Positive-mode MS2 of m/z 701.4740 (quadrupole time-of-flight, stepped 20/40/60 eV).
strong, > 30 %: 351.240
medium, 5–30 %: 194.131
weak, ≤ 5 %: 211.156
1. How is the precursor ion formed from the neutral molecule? [2M+H]+
2. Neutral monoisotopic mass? 350.2318
3. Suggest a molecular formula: C18H30N4O3
4. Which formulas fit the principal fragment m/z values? 351.240 C18H31N4O3+, 211.156 C10H19N4O+
5. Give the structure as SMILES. Cn1c(CC2CCCCC2NC(=O)CCC2CCOCC2)n[nH]c1=O
